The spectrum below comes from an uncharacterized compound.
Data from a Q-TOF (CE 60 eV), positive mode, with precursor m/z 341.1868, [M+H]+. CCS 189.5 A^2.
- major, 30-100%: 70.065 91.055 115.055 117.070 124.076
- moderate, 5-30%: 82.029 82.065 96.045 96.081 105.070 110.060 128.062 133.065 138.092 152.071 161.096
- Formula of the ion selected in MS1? C20H25N2O3+
- Assign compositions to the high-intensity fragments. 124.076 C7H10NO+; 115.055 C9H7+; 70.065 C4H8N+
- Notable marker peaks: 91.055 = benzyl/tropylium, 70.065 = pyrrolinium (proline/pyrrolidine immonium)
- Which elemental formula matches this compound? C20H24N2O3
- Please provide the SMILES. c1cc(OC(C)C(=O)N2CCCC2c2cc(C)no2)cc2c1CCC2
